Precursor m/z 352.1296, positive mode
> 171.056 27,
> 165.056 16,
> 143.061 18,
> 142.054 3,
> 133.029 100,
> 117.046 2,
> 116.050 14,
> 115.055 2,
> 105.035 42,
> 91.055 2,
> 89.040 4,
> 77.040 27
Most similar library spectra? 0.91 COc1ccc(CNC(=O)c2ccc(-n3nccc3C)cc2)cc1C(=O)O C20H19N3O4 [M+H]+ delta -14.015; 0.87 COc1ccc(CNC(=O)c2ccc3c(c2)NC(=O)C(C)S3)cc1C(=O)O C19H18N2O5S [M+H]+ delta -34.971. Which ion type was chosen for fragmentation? [M+H]+. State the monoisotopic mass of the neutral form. 351.1219. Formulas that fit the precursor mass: C13H22ClF4NO3 (-0.3 ppm), C19H17N3O4 (+1.2 ppm), C9H23FN3O8P (+4.7 ppm), C10H22N7O3PS (-5.5 ppm), C12H22FN5O2S2 (+6.9 ppm); 78 CHNOPSFCl formulas within 10 ppm. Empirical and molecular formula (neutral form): C19H17N3O4. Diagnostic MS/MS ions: 105.035 = benzoyl, 77.040 = phenyl. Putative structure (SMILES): c1cnn(-c2ccc(C(=O)NCc3ccc(OC)c(C(=O)O)c3)cc2)c1. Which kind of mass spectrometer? Bruker timsTOF Pro 2. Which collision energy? 60 eV. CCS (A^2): 175.7.
